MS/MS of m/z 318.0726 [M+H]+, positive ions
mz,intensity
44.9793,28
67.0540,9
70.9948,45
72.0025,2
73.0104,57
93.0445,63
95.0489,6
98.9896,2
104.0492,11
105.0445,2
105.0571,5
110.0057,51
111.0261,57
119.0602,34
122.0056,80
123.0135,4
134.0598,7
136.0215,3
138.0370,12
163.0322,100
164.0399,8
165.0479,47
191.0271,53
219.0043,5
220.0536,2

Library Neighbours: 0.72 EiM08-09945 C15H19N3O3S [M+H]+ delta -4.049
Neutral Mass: 317.0657
Formula: C15H15N3OS2
Fragments: 219.0043 C10H7N2S2+; 191.0271 C9H7N2OS+; 165.0479 C8H9N2S+; 164.0399 C8H8N2S+; 163.0322 C8H7N2S+; 138.0370 C7H8NS+; 111.0261 C6H7S+; 110.0057 C5H4NS+
Smiles: Cc1nc(-n2cccc2)sc1C(=O)NCCc1ccsc1
Instrument: Orbitrap ID-X
Collision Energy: NCE 60%
